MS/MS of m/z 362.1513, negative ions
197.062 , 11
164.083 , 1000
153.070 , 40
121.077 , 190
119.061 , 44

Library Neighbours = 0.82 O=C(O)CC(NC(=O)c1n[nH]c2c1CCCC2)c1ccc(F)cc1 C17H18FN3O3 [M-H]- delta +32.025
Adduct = [M-H]-
Candidate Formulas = C21H21N3O3 (+0.8 ppm), C16H22ClN7O (+3.1 ppm), C13H26ClN7OS (-6.1 ppm), C9H27FN7O3PS (-8.8 ppm); 69 CHNOPSFCl formulas within 10 ppm
Formula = C21H21N3O3
Fragments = 164.083 C8H10N3O-, 121.077 C7H9N2-, 119.061 C7H7N2-
Smiles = O=C(O)CC(NC(=O)c1cnn2c1CCCC2)c1ccc2ccccc2c1
Instrument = Bruker timsTOF Pro 2
Collision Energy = 40 eV
Ccs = 197.5
